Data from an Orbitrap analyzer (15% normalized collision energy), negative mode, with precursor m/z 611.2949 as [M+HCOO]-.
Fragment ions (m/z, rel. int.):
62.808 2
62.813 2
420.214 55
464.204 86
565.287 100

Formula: C28H38N8O5
Groups: amide, urea, benzene ring, morpholine, pyrazole, pyrimidine
Smiles: CC1CN(C(=O)Nc2ccc(-c3nc(N4CCOCC4)c4cnn(CCCCCCC(=O)NO)c4n3)cc2)CCO1
Name: HDACs/mTOR Inhibitor 1
